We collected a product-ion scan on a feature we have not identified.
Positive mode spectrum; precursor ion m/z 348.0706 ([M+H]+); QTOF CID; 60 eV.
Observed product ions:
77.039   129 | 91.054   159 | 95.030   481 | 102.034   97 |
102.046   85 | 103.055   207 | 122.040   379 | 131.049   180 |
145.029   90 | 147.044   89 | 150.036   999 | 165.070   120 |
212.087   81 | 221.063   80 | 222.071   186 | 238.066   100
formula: C17H14FNO4S
groups: amide, benzene ring, furan, aryl fluoride
smiles: CS(=O)(=O)Cc1c(C(=O)Nc2cccc(F)c2)oc2ccccc12
